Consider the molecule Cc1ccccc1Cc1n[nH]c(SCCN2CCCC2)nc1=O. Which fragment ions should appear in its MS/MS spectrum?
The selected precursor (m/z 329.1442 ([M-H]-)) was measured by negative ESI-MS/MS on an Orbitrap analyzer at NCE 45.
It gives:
(41.014 4) / (41.998 4) / (57.975 91) / (157.076 4)
(200.082 2) / (232.054 100) / (258.069 31) / (329.143 21)
